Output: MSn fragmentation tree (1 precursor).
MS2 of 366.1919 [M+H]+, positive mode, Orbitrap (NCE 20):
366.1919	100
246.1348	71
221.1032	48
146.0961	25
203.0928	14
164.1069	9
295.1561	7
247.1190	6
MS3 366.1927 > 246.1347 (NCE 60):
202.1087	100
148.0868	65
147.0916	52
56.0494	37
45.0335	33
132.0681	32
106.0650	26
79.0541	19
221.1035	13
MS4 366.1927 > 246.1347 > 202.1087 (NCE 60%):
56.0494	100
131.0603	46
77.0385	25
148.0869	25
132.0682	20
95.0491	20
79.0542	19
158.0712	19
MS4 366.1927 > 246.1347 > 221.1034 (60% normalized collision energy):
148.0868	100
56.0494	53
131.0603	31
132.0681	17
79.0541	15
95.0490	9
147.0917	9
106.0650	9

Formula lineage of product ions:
C20H24N5O2+ -(C8H8O)-> C12H16N5O+ -(C2H4O)-> C10H12N5+
{"formula": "C20H23N5O2", "smiles": "Cc1nn(C)c(C)c1-c1cc(C(=O)N2CCOC(c3ccccc3)C2)[nH]n1"}
